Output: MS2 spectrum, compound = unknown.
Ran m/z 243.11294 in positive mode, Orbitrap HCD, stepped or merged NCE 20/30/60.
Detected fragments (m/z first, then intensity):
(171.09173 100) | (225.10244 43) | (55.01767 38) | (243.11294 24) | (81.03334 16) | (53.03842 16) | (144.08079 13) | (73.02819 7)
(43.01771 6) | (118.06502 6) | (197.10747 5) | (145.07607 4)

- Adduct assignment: [M+H]+
- Neutral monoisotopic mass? 242.1055
- Formula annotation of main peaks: 225.10244 C14H13N2O+, 197.10747 C13H13N2+, 171.09173 C11H11N2+, 81.03334 C5H5O+, 73.02819 C3H5O2+, 55.01767 C3H3O+, 53.03842 C4H5+, 43.01771 C2H3O+
- Peak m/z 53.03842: C4H5+
- What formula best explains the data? C14H14N2O2
- Anyone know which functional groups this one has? carboxylic acid; benzene ring; pyrazole
- Output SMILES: O=C(O)C1CCC1n1cc(-c2ccccc2)cn1
